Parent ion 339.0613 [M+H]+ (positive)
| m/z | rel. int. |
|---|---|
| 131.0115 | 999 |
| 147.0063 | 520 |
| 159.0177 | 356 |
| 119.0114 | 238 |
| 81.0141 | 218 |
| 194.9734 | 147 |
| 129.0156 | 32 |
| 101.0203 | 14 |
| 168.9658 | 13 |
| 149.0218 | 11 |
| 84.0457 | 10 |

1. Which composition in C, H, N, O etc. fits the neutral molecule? C12H13F3N2O4S
2. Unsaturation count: 6
3. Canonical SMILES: COC1CC(C(N)=O)N(S(=O)(=O)c2ccc(F)c(F)c2F)C1
4. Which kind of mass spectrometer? Bruker timsTOF Pro 2
5. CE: 60 eV
6. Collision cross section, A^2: 164.4
